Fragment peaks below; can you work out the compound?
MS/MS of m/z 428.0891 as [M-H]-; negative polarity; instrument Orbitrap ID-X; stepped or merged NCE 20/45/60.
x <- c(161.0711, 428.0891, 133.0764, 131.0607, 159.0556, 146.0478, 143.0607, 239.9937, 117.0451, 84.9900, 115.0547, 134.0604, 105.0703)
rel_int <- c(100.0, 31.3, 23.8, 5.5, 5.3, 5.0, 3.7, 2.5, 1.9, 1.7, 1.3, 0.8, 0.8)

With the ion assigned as [M-H]-, the free molecule has mass 428.0891 + 1.0073 = 429.0964.
formula_candidates=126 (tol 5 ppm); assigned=C18H18F3N3O4S; error=-1.5 ppm; rdbe=10
Diagnostic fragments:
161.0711 C9H9N2O-, loss of C9H8F3NO3S
159.0556 C9H7N2O-, loss of C9H10F3NO3S
146.0478 C8H6N2O-, loss of C10H11F3NO3S
133.0764 C8H9N2-, loss of C10H8F3NO4S
131.0607 C8H7N2-, loss of C10H10F3NO4S
Parts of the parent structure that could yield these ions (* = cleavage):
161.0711 *n1nc(C)c(-c2ccco2)c1C
159.0556 *n1nc(C)c(-c2ccco2)c1C
Hence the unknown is Cc1nn(CCNS(=O)(=O)c2ccc(OC(F)(F)F)cc2)c(C)c1-c1ccco1, corresponding to C18H18F3N3O4S.
